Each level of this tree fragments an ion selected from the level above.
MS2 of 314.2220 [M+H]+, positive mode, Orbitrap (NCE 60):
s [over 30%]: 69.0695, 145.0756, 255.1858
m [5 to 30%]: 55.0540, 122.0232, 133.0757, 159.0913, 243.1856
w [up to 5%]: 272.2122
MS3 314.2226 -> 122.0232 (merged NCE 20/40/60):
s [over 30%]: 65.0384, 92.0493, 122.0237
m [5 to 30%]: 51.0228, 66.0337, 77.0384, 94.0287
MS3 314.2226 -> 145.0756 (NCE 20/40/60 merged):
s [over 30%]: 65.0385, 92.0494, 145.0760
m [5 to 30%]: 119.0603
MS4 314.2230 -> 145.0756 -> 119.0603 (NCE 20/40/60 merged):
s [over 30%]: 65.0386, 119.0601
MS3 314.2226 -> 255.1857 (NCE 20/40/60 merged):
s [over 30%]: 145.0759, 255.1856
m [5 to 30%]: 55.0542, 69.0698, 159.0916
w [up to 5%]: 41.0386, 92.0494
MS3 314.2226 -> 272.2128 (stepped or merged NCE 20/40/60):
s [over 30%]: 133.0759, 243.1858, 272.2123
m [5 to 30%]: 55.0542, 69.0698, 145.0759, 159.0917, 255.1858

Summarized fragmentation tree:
C19H28N3O+ -(C10H19NO)-> C9H9N2+ -(C2H2)-> C7H7N2+
C19H28N3O+ -(C2H5NO)-> C17H23N2+
C19H28N3O+ -(C2H2O)-> C17H26N3+
{"formula": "C19H27N3O", "smiles": "CC(=O)NCCc1nc2ccccc2n1CCC1CCCCC1"}
